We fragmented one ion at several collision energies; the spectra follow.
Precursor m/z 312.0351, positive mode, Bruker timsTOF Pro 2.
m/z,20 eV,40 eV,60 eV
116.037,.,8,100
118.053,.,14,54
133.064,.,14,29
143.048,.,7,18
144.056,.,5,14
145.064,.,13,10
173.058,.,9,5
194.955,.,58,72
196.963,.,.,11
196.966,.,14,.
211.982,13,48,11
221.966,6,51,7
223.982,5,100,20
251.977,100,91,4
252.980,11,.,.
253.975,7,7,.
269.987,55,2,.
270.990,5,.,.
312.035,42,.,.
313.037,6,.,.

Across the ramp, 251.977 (C9H7BrN3O+) is the base peak at the low end and 116.037 (C7H4N2+) at the high end.
Question: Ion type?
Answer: [M+H]+
Question: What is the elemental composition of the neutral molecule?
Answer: C12H14BrN3O2
Question: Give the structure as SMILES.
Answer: CC(C)OCC(=O)Nc1cc(Br)c2cc[nH]c2n1
